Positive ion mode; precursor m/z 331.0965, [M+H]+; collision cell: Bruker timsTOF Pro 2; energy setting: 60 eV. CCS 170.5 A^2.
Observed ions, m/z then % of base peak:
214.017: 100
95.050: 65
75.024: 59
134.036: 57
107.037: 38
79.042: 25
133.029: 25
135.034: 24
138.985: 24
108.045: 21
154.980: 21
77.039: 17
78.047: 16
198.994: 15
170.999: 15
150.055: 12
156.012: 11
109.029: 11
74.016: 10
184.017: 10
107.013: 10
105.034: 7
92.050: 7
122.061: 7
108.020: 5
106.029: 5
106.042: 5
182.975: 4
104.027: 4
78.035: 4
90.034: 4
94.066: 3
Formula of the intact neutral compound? C13H18N2O6S
SMILES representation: C(=O)(O)CC(C)(C)NS(=O)(=O)c1ccc(OC)c(C(N)=O)c1
